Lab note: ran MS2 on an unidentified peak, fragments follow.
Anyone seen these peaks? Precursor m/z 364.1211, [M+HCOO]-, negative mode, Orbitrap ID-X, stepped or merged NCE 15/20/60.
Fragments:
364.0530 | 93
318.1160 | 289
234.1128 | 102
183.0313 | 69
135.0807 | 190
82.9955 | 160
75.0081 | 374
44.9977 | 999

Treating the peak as [M+HCOO]- leaves a neutral of 364.1211 - 44.9982 = 319.1229 Da.
How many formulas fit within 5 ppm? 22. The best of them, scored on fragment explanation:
C11H22N5O2PS -0.9 ppm, 100%
C12H22ClN5OS -1.4 ppm, 97%
C17H21NO3S -4.1 ppm, 100%
Parsimony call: C17H21NO3S (-4.1 ppm, RDBE 8) beats C11H22N5O2PS, which covers the fragments equally but needs more heteroatom kinds.
Explaining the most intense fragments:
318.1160 C17H20NO3S-, loss of formic acid from the adduct (CH2O2)
234.1128 C13H16NO3-, loss of C5H6O2S
135.0807 C9H11O-, loss of C9H11NO4S
82.9955 C4H3S-, loss of C14H19NO5
Putative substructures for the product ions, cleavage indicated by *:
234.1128 *C(O)CNC(=O)COc1ccc(C(C)C)cc1
135.0807 *Oc1ccc(C(C)C)cc1
82.9955 *c1cccs1
The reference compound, CC(C)c1ccc(OCC(=O)NCC(O)c2cccs2)cc1, has the formula C17H21NO3S.
